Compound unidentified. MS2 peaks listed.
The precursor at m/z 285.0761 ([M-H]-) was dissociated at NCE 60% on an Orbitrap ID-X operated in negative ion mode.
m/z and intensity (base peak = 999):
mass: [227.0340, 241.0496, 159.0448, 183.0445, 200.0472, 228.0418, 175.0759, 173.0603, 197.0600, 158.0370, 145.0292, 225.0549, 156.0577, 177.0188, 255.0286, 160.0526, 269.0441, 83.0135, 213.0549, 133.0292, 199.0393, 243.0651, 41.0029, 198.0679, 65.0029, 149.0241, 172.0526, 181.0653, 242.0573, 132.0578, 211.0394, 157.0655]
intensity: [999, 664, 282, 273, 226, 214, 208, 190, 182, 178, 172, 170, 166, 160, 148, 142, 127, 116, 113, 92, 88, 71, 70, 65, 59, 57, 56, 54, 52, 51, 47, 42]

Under [M-H]-, neutral M equals 285.0761 + 1.0073 = 286.0834 Da.
Exam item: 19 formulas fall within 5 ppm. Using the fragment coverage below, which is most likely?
C11H15ClN4O3 +0.4 ppm, 92%
C10H15N4O4P +1.0 ppm, 100%
C16H14O5 -2.6 ppm, 100%
C9H11FN6O4 +2.8 ppm, 95%
C7H16FN4O5P -3.0 ppm, 96%
Tied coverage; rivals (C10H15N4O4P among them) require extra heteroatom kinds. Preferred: C16H14O5, -2.6 ppm, RDBE 10.
Fragments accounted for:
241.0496 C14H9O4-, loss of C2H4O
228.0418 C13H8O4-, loss of C3H5O
227.0340 C13H7O4-, loss of C3H6O
200.0472 C12H8O3-, loss of C4H5O2
197.0600 C13H9O2-, loss of C3H4O3
183.0445 C12H7O2-, loss of C4H6O3
159.0448 C10H7O2-, loss of C6H6O3
158.0370 C10H6O2-, loss of C6H7O3
145.0292 C9H5O2-, loss of C7H8O3
Matched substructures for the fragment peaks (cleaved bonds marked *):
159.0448 *C(=O)CC(*)c1ccc(OC)cc1
Matched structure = (4R)-5,7-dihydroxy-4-(4-methoxyphenyl)-3,4-dihydro-2H-1-benzopyran-2-one, C16H14O5, c1c(O)cc(O)c2c1OC(=O)CC2c1ccc(OC)cc1
Which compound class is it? Neoflavans
